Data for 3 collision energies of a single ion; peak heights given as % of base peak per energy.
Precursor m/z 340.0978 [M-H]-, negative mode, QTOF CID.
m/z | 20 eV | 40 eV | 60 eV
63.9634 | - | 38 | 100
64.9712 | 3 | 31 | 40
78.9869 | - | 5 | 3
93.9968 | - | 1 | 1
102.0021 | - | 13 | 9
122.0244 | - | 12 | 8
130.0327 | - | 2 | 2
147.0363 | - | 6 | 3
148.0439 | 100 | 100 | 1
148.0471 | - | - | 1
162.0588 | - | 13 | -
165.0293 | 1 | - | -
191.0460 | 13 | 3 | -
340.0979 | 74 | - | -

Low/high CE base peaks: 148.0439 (C5H10NO2S-) / 63.9634 (O2S-).
Fragments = 191.0460 C9H7N2O3-, 162.0588 C6H12NO2S-, 148.0439 C5H10NO2S-, 122.0244 C6H4NO2-, 102.0021 C3H4NOS-, 64.9712 HO2S-, 63.9634 O2S-
Formula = C14H19N3O5S
Smiles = O=C(NCCS(=O)(=O)NCC1CCC1)c1ccc([N+](=O)[O-])cc1
